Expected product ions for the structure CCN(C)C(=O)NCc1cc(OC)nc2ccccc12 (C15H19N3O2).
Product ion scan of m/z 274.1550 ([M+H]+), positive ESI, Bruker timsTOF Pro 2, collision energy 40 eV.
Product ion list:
strong (>30%): 183.056 [C11H7N2O+] 215.082 [C12H11N2O2+]
medium (5-30%): 140.050 [C10H6N+] 155.061 [C10H7N2+] 173.084 [C11H11NO+] 200.059 [C11H8N2O2+]
weak (<5%): 128.050 [C9H6N+] 130.066 [C9H8N+] 144.076 156.045 [C10H6NO+] 187.087 [C11H11N2O+]
